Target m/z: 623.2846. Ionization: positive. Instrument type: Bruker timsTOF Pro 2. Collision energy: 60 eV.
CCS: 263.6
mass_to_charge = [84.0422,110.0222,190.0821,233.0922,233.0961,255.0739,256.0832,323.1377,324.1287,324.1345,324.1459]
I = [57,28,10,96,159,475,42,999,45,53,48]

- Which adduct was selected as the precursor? [2M+Na]+
- Determine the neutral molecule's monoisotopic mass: 300.1474
- Elemental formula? C17H20N2O3
- What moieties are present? amide, methoxy, benzene ring
- Best-matching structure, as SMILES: COc1ccc(N(C(=O)c2cc(C)no2)C(C)C2CC2)cc1
